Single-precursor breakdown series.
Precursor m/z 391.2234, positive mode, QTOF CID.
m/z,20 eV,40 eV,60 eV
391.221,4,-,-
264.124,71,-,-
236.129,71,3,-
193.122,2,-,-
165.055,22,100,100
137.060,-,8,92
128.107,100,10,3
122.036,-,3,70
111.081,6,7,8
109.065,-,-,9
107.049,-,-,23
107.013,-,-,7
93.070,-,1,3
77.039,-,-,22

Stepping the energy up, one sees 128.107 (C7H14NO+) lose its lead to 165.055 (C9H9O3+).
{"adduct": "[M+H]+", "fragments": "264.124 C14H18NO4+; 236.129 C13H18NO3+; 165.055 C9H9O3+; 137.060 C8H9O2+; 128.107 C7H14NO+; 122.036 C7H6O2+; 107.049 C7H7O+; 77.039 C6H5+", "formula": "C21H30N2O5", "smiles": "COc1cc(OC)cc(C(=O)NC(C(=O)NC2CC3OCCCC23)C(C)C)c1"}
